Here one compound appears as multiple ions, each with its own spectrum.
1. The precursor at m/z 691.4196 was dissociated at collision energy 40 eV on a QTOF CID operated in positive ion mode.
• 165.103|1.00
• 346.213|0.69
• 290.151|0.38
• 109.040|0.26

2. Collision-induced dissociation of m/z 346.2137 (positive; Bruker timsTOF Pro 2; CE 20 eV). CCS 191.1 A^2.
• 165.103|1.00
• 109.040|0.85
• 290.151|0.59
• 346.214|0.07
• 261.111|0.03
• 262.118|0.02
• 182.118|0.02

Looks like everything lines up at 345.2062 from 691.4196 as [2M+H]+, 345.2064 from 346.2137 as [M+H]+ neutral.
formula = C19H27N3O3
fragments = from the [2M+H]+ precursor, 346.213 C19H28N3O3+, 290.151 C15H20N3O3+, 165.103 C9H13N2O+, 109.040 C5H5N2O+
smiles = CCOc1ccc(OCC)c(NC(=O)c2cnn(C(C)(C)C)c2C)c1
